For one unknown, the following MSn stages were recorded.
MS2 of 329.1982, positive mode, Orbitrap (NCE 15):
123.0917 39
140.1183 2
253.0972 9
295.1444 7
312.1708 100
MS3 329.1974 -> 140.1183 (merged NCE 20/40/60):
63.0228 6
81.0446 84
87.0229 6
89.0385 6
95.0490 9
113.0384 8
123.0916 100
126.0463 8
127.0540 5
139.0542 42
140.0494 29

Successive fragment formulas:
C18H25N4O2+ -(C11H11NO2)-> C7H14N3+
Ion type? [M+H]+. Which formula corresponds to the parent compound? C18H24N4O2. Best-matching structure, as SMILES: COc1cccc2c1CCC2(N)C(=O)NCc1ccn(C(C)C)n1. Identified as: 1-amino-4-methoxy-N-{[1-(propan-2-yl)-1H-pyrazol-3-yl]methyl}-2,3-dihydro-1H-indene-1-carboxamide.
